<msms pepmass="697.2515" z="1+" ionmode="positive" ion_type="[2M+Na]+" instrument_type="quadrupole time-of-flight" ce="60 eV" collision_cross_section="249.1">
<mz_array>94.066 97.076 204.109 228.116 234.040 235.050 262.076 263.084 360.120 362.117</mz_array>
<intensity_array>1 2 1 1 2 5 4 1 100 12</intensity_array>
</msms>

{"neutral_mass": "337.1306", "formula": "C15H20ClN5O2", "precursor_ion": "C30H40Cl2N10NaO4+", "groups": "amide; pyrazole; aryl chloride", "smiles": "CCc1n[nH]c(C(=O)NC2CCCC2Oc2cnn(C)c2)c1Cl", "name": "4-chloro-3-ethyl-N-[(1S,2R)-2-[(1-methyl-1H-pyrazol-4-yl)oxy]cyclopentyl]-1H-pyrazole-5-carboxamide"}
